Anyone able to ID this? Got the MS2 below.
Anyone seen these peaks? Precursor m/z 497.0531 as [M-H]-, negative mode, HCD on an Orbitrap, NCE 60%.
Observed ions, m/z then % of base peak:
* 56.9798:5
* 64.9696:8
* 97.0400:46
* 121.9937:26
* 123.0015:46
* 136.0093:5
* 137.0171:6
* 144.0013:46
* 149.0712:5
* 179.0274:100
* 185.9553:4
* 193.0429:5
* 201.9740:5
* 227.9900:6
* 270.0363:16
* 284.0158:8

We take [M-H]-, so the intact neutral weighs 497.0531 + 1.0073 = 498.0604 Da.
Mass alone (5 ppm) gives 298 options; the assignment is C20H20ClFN4O4S2, error +1.1 ppm, RDBE 12.
MS2 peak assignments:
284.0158 C12H11ClNO3S-, loss of C8H8FN3OS
193.0429 C11H10ClO-, loss of C9H9FN4O3S2
179.0274 C10H8ClO-, loss of C10H11FN4O3S2
97.0400 C4H5N2O-, loss of C16H14ClFN2O3S2
64.9696 HO2S-, loss of C20H18ClFN4O2S
Bond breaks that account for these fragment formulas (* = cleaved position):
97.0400 *c1noc(CC)n1
So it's s1cc(-c2noc(CC)n2)cc1S(=O)(=O)N1CCCC(C(=O)Nc2ccc(F)c(Cl)c2)C1, which fits C20H20ClFN4O4S2.
